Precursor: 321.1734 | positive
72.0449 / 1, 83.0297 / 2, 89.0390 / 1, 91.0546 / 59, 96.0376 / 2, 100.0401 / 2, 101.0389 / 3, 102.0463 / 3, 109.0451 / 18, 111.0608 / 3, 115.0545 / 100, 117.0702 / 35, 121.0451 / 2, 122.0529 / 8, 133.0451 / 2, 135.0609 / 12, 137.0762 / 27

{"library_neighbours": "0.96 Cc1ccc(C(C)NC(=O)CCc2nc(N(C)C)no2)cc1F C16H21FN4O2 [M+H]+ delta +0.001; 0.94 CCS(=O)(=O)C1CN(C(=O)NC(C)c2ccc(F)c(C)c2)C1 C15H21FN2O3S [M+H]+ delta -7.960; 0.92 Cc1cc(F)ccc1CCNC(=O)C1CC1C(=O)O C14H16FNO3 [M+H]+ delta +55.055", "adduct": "[M+H]+", "formula": "C16H21FN4O2", "fragments": "137.0762 C9H10F+, 117.0702 C9H9+, 115.0545 C9H7+, 109.0451 C7H6F+, 91.0546 C7H7+", "diagnostic_ions": "109.0451 = fluorobenzyl; 91.0546 = benzyl/tropylium", "smiles": "C(C)(NC(=O)CCc1nc(N(C)C)no1)c1ccc(F)c(C)c1", "instrument": "Bruker timsTOF Pro 2", "collision_energy": "60 eV", "ccs": "181.5"}
